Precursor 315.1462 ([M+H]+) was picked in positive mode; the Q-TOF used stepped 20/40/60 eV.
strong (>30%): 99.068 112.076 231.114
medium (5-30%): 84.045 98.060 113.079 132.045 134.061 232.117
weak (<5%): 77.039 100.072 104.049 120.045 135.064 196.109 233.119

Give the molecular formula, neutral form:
C16H18N4O3
Inferred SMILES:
c1(CN2CCOC(C)C2c2nc(C)no2)nc2ccccc2o1
